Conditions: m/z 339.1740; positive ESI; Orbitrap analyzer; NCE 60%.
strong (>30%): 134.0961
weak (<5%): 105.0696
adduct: [M+H]+
candidate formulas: C17H26N2O3S (+0.9 ppm), C20H22F4 (+2.8 ppm), C15H31O4PS (-4.0 ppm), C10H20F6N6 (+4.0 ppm), C16H31ClO3S (-4.5 ppm); 23 CHNOPSFCl formulas within 5 ppm
formula: C17H26N2O3S
fragments: 134.0961 C9H12N+
groups: amide; aniline nitrogen; sulfonamide; benzene ring
smiles: Cc1cccc(N(CC(=O)N2CCCCCC2)S(C)(=O)=O)c1C
